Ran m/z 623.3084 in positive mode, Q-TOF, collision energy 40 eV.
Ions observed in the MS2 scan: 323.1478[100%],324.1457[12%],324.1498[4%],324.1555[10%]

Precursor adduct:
[2M+Na]+
Enter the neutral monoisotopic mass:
300.1586
Empirical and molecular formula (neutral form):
C16H20N4O2
Which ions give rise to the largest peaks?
323.1478 C16H20N4NaO2+
